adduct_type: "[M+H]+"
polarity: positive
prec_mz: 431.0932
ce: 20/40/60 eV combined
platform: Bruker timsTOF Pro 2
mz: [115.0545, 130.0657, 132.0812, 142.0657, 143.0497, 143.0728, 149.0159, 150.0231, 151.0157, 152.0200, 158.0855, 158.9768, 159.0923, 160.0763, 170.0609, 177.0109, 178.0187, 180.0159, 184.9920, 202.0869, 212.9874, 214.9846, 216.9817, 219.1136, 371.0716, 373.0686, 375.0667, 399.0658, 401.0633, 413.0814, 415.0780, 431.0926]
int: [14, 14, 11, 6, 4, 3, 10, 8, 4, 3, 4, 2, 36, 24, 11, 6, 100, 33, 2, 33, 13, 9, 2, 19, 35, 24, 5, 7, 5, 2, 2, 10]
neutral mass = 430.0851
fragments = 371.0716 C20H17Cl2N2O+; 202.0869 C12H12NO2+; 159.0923 C10H11N2+
diagnostic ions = 159.0923 = tryptophan immonium, 130.0657 = indolylmethyl (quinolinium)
formula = C22H20Cl2N2O3
groups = ester; amide; methoxy; benzene ring; indole; aryl chloride
smiles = COC(=O)C(Cc1c[nH]c2ccccc12)NC(=O)C1CC1c1ccc(Cl)cc1Cl
name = methyl (2S)-2-{[2-(2,4-dichlorophenyl)cyclopropyl]formamido}-3-(1H-indol-3-yl)propanoate
